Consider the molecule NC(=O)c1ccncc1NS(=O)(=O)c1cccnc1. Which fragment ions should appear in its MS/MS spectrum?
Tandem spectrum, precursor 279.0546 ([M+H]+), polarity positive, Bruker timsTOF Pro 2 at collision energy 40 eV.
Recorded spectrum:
# MID (5-30%)
78.035 [C5H4N+] / 79.043 [C5H5N+] / 82.054 / 110.007 / 116.051 / 120.033 [C6H4N2O+] / 136.027 / 140.005 [C5H4N2OS+] / 142.053 / 155.061 / 169.064 / 197.060 / 262.029 [C11H8N3O3S+]
# HIGH (30-100%)
93.046 [C5H5N2+] / 94.054 [C5H6N2+] / 109.064 / 143.061 / 170.072 / 171.058 / 198.067
Collision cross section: 162.8
